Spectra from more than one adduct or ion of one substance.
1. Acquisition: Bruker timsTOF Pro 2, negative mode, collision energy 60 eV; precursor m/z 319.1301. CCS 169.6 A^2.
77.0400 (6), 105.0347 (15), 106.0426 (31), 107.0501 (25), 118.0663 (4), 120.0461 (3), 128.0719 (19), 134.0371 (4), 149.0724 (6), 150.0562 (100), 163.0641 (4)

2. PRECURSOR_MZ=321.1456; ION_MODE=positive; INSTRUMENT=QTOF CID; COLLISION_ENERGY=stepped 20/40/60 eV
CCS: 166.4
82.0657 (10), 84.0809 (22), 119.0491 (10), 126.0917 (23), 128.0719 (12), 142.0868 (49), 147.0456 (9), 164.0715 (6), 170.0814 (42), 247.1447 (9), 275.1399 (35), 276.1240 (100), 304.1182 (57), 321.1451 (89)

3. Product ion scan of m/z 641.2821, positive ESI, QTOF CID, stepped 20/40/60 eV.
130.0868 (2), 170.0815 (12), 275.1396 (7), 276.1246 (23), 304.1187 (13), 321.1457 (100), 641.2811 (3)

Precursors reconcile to 320.1374 from 319.1301 as [M-H]-, 320.1383 from 321.1456 as [M+H]+, 320.1374 from 641.2821 as [2M+H]+.
What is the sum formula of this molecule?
C16H20N2O5
Identify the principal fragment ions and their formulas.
from the [2M+H]+ precursor, 321.1457 C16H21N2O5+; 304.1187 C16H18NO5+; 276.1246 C15H18NO4+; 275.1396 C15H19N2O3+; 170.0815 C8H12NO3+
SMILES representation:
CC1(C(=O)O)CCN(C(=O)COc2ccc(CC(N)=O)cc2)C1
